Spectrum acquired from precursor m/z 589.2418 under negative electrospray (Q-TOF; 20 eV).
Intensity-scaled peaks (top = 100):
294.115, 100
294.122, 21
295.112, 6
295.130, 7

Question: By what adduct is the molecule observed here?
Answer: [2M-H]-
Question: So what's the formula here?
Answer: C15H21NO3S
